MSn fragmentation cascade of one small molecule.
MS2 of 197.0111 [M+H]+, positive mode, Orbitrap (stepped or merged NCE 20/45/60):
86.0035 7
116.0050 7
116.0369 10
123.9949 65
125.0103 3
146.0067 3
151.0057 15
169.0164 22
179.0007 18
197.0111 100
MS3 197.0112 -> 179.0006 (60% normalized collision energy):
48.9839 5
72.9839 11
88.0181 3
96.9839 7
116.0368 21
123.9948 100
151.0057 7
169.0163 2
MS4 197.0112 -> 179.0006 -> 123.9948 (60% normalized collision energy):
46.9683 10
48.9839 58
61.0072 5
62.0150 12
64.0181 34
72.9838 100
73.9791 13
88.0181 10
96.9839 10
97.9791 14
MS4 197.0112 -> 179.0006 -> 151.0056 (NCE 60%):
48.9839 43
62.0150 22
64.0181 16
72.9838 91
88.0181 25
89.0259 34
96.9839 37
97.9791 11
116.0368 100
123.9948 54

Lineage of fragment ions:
C8H6ClN2O2+ -(H2O)-> C8H4ClN2O+ -(C2HNO)-> C6H3ClN+
C8H6ClN2O2+ -(H2O)-> C8H4ClN2O+ -(CO)-> C7H4ClN2+
MolecularFormula: C8H5ClN2O2. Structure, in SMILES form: O=C(O)c1ncn2cc(Cl)ccc12. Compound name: 6-Chloroimidazo[1,5-a]pyridine-1-carboxylic acid.
